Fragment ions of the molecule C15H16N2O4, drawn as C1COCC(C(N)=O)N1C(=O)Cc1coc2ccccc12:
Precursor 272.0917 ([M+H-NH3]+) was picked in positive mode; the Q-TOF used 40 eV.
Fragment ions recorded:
(77.0399, 7)  (86.0603, 24)  (131.0492, 100)
Collision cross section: 154.4
